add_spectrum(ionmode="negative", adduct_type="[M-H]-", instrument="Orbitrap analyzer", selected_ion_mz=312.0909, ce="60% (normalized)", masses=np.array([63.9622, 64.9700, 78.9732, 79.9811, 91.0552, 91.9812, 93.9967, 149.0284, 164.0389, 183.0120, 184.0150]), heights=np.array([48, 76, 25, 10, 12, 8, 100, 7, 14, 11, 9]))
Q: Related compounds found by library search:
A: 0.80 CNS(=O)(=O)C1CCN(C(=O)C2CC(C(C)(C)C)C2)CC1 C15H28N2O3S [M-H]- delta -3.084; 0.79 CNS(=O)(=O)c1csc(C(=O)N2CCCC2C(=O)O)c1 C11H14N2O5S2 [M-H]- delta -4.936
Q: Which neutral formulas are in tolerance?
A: C12H21F2NO2S2 (0.0 ppm), C14H19NO5S (-0.7 ppm), C8H17F5N3O2P (+1.0 ppm), C11H20FNO6S (-4.3 ppm); 22 CHNOPSFCl formulas within 5 ppm
Q: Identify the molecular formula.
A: C14H19NO5S
Q: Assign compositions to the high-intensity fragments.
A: 93.9967 CH4NO2S-, 64.9700 HO2S-, 63.9622 O2S-
Q: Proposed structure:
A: c1cc(C(=O)O)ccc1CCNS(=O)(=O)CC1CCCO1
